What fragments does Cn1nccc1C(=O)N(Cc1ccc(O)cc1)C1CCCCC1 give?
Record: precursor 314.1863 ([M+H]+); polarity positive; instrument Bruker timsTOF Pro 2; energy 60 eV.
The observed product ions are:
data = {77.039: (0.27, "C6H5+"), 79.054: (0.06, "C6H7+"), 83.060: (0.31, "C4H7N2+"), 107.049: (1.00, "C7H7O+"), 109.040: (0.08, "C5H5N2O+"), 126.067: (0.05, "C5H8N3O+")}
CCS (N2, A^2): 178.6
